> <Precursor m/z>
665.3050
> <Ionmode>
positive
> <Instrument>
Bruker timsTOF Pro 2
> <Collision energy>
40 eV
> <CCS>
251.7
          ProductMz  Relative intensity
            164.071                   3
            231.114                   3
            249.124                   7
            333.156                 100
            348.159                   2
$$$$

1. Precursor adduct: [2M+H]+
2. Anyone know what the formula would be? C16H20N4O4
3. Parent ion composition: C32H41N8O8+
4. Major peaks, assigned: 333.156 C16H21N4O4+; 249.124 C13H17N2O3+; 231.114 C13H15N2O2+; 164.071 C9H10NO2+
5. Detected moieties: amide, alcohol, pyridine, pyrrolidine
6. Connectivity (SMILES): Cc1noc(C2CC(O)CN2C(=O)c2cc(O)nc(C(C)C)c2)n1
